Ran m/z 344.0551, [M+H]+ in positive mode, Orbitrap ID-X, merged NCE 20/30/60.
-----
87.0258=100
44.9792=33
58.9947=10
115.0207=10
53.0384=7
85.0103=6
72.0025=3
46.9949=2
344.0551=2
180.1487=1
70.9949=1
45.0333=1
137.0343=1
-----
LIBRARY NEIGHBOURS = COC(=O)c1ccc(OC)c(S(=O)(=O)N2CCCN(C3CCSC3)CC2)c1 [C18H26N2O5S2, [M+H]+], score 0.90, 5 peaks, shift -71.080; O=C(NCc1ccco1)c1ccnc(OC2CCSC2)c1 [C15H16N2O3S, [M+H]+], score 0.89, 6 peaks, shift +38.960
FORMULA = C15H12F3NO3S
PRECURSOR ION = C15H13F3NO3S+
SMILES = CSC1(C(=O)Nc2ccc3oc(C(F)(F)F)cc(=O)c3c2)CC1
